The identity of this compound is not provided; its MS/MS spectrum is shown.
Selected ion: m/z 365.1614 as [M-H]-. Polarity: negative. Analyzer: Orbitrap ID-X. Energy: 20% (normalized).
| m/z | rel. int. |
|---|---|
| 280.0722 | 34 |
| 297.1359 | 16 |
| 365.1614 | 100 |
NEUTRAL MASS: 366.1692
PRECURSOR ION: C20H21N4O3-
FRAGMENTS: 297.1359 C16H17N4O2-; 280.0722 C15H10N3O3-
NEUTRAL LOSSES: C5H11N (piperidine) to 280.0722
FORMULA: C20H22N4O3
RDBE: 12
GROUPS: amide, benzene ring, piperidine, furan, imidazole
SMILES: O=C(NCc1nc2ccccc2n1CC(=O)N1CCCCC1)c1ccco1
